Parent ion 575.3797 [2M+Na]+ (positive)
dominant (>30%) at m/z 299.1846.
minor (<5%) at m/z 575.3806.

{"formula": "C15H24N4O", "instrument": "Bruker timsTOF Pro 2", "collision_energy": "20 eV", "ccs": "245.2"}
